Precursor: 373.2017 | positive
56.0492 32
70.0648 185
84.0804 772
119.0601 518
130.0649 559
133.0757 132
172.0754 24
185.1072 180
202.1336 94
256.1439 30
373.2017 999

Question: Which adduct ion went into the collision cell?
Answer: [M+H]+
Question: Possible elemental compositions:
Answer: C23H32S2 (-0.3 ppm), C19H29FO6 (-1.1 ppm), C23H24N4O (-1.6 ppm), C22H28O5 (+2.0 ppm), C12H29FN6O4S (-2.9 ppm); 32 CHNOPSFCl formulas within 5 ppm
Question: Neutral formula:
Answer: C23H24N4O
Question: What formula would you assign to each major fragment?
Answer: 202.1336 C12H16N3+; 185.1072 C12H13N2+; 133.0757 C8H9N2+; 130.0649 C9H8N+; 119.0601 C7H7N2+; 84.0804 C5H10N+; 70.0648 C4H8N+; 56.0492 C3H6N+
Question: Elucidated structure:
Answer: O=C(CCn1ccc2ccccc21)N1CCCCC1c1nc2ccccc2[nH]1
Question: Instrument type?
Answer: Orbitrap ID-X
Question: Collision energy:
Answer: merged NCE 20/45/60
